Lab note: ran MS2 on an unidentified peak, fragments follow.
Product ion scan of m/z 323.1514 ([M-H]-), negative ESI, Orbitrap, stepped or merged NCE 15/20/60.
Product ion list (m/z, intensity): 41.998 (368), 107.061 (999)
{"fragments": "41.998 CNO-", "formula": "C18H20N4O2", "groups": "lactam; urea; benzene ring; pyridine", "smiles": "Cc1ccc(N2CC(NC(=O)Nc3cccc(C)n3)CC2=O)cc1"}
